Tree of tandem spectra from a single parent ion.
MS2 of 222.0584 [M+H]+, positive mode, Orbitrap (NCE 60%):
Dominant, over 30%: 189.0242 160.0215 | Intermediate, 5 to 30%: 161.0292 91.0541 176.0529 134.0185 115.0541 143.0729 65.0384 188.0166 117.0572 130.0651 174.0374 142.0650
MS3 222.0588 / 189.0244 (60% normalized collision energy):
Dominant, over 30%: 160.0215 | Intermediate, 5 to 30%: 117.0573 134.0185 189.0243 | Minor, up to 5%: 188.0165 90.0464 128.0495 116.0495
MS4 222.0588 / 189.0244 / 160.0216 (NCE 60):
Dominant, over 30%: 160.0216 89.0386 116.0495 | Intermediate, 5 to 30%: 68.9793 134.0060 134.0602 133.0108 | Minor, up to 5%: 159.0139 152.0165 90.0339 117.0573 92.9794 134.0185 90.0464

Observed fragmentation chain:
C11H12NO2S+, minus CH5O gives C10H7NOS+, minus CHO gives C9H6NS+
Q: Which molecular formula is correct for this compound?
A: C11H11NO2S
Q: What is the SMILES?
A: Cc1ccc(C)n1-c1ccsc1C(=O)O
